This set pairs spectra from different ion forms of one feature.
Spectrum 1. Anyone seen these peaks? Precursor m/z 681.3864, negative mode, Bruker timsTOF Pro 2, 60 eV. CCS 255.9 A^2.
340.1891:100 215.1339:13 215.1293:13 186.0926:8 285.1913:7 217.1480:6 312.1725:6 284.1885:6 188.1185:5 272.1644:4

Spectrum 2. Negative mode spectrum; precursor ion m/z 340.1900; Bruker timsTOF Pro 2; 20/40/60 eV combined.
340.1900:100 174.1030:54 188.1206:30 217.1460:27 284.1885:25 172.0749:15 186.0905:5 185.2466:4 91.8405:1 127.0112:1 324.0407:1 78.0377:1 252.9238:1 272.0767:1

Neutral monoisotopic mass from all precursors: 341.1968 from 681.3864 as [2M-H]-, 341.1973 from 340.1900 as [M-H]-.
- What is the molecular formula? C17H23N7O
- Propose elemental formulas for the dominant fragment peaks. from the [M-H]- precursor, 217.1460 C12H17N4-; 188.1206 C11H14N3-; 174.1030 C10H12N3-
- Structural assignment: Cc1c(C(=O)N2CC(c3nc(C4CC4)n[nH]3)C(C3CC3)C2)nnn1C
